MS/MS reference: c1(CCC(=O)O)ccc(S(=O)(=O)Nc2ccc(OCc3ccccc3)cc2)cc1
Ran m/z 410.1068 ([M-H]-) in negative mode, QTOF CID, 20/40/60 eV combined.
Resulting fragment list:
103.0552 30
148.0531 56
149.0608 104
167.0175 311
169.0325 58
210.0930 25
213.0232 495
247.0315 49
274.0547 198
275.0615 103
319.0526 999
410.1078 183
